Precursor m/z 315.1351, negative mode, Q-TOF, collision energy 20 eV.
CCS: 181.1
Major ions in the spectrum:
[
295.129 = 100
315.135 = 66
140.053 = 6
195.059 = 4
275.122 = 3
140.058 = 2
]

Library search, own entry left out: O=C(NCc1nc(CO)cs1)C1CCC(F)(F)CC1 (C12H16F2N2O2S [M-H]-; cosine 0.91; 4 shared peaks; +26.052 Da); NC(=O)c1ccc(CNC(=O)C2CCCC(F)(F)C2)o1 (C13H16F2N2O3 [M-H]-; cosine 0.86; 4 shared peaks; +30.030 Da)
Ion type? [M-H]-
Calc. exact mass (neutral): 316.1421
Which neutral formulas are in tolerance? C15H22F2N2OS (+0.9 ppm), C14H27ClF2OS (-4.9 ppm), C17H23ClF2O (+5.8 ppm), C8H19F3N8S (+5.8 ppm); 47 CHNOPSFCl formulas within 10 ppm
Molecular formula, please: C15H22F2N2OS
Fragment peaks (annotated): 295.129 C15H20FN2OS-; 195.059 C9H11N2OS-; 140.053 C7H10NS-
Equivalents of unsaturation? 5
Any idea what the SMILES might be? CC(C)(C)c1csc(CNC(=O)C2CCC(F)(F)CC2)n1
